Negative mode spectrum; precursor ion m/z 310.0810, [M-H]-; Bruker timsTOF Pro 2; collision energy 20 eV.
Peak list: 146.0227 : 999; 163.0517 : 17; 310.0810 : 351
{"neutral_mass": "311.0882", "candidate_formulas": "C14H12F3N3O2 (+0.4 ppm), C11H19ClFN3O2S (+3.9 ppm), C11H13N5O6 (+5.4 ppm), C20H10FN3 (+7.7 ppm); 53 CHNOPSFCl formulas within 10 ppm", "formula": "C14H12F3N3O2", "fragments": "146.0227 C6H3F3N-", "smiles": "c1(OC)ncc(C)cc1NC(=O)c1cccnc1C(F)(F)F", "name": "N-(2-methoxy-5-methylpyridin-3-yl)-2-(trifluoromethyl)pyridine-3-carboxamide"}
